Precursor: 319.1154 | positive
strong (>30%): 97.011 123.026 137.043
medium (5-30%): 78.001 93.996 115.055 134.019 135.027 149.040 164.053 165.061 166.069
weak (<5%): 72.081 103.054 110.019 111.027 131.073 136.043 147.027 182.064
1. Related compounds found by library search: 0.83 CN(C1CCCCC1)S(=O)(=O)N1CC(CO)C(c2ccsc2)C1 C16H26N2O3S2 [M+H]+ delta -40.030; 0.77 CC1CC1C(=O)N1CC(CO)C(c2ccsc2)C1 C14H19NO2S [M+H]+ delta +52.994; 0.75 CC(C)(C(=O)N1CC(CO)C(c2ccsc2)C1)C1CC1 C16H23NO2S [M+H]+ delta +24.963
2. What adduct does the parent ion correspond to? [M+H]+
3. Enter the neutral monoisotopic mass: 318.1072
4. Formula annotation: C13H22N2O3S2
5. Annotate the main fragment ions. 166.069 C9H12NS+; 137.043 C8H9S+; 123.026 C7H7S+; 97.011 C5H5S+; 93.996 CH4NO2S+
6. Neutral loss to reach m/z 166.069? C4H11NO3S
7. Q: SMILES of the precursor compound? CC(C)N(C)S(=O)(=O)N1CC(CO)C(c2ccsc2)C1
8. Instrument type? Bruker timsTOF Pro 2
9. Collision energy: 40 eV
10. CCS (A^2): 168.4
